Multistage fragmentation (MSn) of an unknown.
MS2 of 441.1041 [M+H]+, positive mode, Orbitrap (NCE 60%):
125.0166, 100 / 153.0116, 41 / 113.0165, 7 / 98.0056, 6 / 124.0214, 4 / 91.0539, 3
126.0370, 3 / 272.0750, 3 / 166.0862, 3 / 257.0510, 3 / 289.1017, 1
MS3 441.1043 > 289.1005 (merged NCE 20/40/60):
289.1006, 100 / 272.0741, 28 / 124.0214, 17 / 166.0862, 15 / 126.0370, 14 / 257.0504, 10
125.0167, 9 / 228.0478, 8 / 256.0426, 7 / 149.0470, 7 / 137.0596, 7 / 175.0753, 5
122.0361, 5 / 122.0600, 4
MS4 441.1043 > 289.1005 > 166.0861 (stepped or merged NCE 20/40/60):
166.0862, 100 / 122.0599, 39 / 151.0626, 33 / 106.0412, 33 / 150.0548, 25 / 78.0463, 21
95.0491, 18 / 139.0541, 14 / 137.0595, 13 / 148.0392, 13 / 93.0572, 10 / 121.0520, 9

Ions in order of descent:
C21H21N4O3S2+ -(C6H4N2OS)-> C15H17N2O2S+ -(C6H5NS)-> C9H12NO2+
Provide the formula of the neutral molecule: C21H20N4O3S2
Structure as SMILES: c1(C2CC(c3cccs3)=NN2C(=O)CSc2ncccn2)cccc(OC)c1OC
